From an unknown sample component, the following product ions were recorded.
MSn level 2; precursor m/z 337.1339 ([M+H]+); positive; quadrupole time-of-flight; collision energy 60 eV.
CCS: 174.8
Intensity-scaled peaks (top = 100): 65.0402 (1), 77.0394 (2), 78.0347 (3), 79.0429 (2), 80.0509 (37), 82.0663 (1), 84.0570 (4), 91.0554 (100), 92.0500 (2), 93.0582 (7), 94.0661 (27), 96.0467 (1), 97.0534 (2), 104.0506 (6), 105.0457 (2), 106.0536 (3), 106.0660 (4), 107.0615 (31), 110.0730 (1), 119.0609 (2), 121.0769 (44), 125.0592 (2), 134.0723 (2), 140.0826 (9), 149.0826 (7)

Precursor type [M+H]+; M(neutral) = 337.1339 - 1.0073 = 336.1266 Da.
Candidate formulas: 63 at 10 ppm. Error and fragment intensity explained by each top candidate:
C10H15F3N8O2 -1.1 ppm, 100%
C15H17F5N2O +1.5 ppm, 100%
C13H14F2N8O +2.3 ppm, 100%
C20H17FN2O2 -2.3 ppm, 100%
C15H20N4O3S +3.0 ppm, 100%
No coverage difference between C15H20N4O3S and C10H15F3N8O2 was observed; formula = C15H20N4O3S (+3.0 ppm, RDBE 8).
Fragment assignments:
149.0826 C7H9N4+, loss of C8H12O3S
140.0826 C6H10N3O+, loss of C9H11NO2S
121.0769 C7H9N2+, loss of C8H12N2O3S
107.0615 C6H7N2+, loss of C9H14N2O3S
91.0554 C7H7+, loss of C8H14N4O3S
84.0570 C3H6N3+, loss of C12H15NO3S
80.0509 C5H6N+, loss of C10H15N3O3S
Substructures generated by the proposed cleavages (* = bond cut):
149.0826 *C1CN(*)CC1c1cn(C)nn1
140.0826 *C(OC)C(*)c1cn(C)nn1
91.0554 *c1ccccc1C
84.0570 *c1cn(C)nn1
Conclusion: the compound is COC1CN(S(=O)(=O)c2ccccc2C)CC1c1cn(C)nn1, formula C15H20N4O3S.
